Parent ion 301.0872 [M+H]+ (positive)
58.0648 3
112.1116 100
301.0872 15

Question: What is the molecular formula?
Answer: C14H18Cl2N2O
Question: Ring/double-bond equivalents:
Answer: 6
Question: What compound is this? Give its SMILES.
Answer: O=C(CN1CCCCCC1)Nc1cc(Cl)cc(Cl)c1
Question: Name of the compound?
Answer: 2-(1-azepanyl)-N-(3,5-dichlorophenyl)acetamide
Question: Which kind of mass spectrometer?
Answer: Orbitrap ID-X
Question: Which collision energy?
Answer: 30% (normalized)
